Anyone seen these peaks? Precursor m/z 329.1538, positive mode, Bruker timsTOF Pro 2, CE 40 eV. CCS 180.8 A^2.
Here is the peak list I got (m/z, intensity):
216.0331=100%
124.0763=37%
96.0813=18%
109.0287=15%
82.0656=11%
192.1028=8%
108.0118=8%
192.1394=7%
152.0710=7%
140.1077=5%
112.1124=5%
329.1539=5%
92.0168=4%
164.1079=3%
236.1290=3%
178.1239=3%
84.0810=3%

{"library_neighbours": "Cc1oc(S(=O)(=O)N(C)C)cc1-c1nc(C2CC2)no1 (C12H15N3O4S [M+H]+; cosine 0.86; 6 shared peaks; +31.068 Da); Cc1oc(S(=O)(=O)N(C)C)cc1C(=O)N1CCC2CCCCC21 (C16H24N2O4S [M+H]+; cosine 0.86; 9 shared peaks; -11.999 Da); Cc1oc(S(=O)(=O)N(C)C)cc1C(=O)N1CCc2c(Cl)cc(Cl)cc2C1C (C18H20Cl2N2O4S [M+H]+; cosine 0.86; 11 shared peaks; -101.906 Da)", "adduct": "[M+H]+", "neutral_mass": "328.1457", "formula": "C15H24N2O4S", "precursor_ion": "C15H25N2O4S+", "smiles": "CCC1CCCN(C(=O)c2cc(S(=O)(=O)N(C)C)oc2C)C1"}
